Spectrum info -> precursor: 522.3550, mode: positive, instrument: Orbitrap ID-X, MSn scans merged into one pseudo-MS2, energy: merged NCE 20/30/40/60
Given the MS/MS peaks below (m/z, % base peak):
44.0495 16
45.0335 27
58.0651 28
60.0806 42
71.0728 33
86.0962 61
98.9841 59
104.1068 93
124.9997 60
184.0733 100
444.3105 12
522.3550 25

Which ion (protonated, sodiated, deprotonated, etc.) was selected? [M]+. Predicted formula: C26H53NO7P+. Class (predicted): Lipids and lipid-like molecules / Glycerophospholipids. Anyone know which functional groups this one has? ester; alcohol; quaternary ammonium; phosphate; long alkyl chain. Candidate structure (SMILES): CCCCCCCCC=CCCCCCCCC(=O)OCC(O)COP(=O)(O)OCC[N+](C)(C)C. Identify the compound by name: 1-Oleoylglycerophosphocholine.
